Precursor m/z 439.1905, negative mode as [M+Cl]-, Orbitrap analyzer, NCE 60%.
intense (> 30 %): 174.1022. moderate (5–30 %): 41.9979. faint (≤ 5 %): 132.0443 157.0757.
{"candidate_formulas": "C20H33FO7 (+0.2 ppm), C24H28N4O2 (-0.3 ppm), C17H33F4N2O2P (-1.2 ppm), C14H34FN4O6P (+2.7 ppm), C18H34Cl2N6 (-2.7 ppm); 39 CHNOPSFCl formulas within 5 ppm", "formula": "C24H28N4O2", "fragments": "41.9979 CNO-", "diagnostic_ions": "41.9979 = cyanate", "smiles": "CC(C)CC(C(=O)NCCCc1nc2ccccc2[nH]1)N1Cc2ccccc2C1=O", "name": "N-[3-(1H-benzimidazol-2-yl)propyl]-4-methyl-2-(1-oxo-1,3-dihydro-2H-isoindol-2-yl)pentanamide"}
